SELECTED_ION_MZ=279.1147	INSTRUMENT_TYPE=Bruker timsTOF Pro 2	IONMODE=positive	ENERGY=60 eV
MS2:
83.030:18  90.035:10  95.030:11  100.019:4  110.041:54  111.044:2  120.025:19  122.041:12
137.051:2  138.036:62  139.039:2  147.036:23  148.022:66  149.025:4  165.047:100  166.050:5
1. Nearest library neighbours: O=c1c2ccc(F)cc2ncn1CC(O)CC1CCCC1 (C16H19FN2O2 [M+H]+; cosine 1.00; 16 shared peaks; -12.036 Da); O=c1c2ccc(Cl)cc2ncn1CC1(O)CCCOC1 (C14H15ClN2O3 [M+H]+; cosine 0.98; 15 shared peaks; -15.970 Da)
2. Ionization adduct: [M+H]+
3. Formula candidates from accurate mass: C14H15FN2O3 (+2.7 ppm), C9H16ClFN6O (+5.8 ppm), C7H12F2N8O2 (+8.3 ppm); 30 CHNOPSFCl formulas within 10 ppm
4. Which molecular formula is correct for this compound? C14H15FN2O3
5. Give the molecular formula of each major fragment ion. 165.047 C8H6FN2O+; 148.022 C8H3FNO+; 147.036 C8H4FN2+
6. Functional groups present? alcohol, benzene ring, pyrimidine, aryl fluoride
7. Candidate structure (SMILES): O=c1c2ccc(F)cc2ncn1CC1(O)CCCOC1
8. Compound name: 7-fluoro-3-[(3-hydroxyoxan-3-yl)methyl]-3,4-dihydroquinazolin-4-one
